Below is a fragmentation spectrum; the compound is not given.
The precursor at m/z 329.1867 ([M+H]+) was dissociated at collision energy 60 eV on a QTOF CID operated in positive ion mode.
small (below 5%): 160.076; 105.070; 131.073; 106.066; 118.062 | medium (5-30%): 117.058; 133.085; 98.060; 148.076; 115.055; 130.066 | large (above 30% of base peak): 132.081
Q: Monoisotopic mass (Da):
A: 328.1787
Q: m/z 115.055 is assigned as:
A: C9H7+
Q: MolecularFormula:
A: C19H24N2O3
Q: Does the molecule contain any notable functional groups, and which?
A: amide; lactam; benzene ring; morpholine
Q: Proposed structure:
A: O=C1CCc2ccccc2N1CCC(=O)N1CCOCC1C1CC1
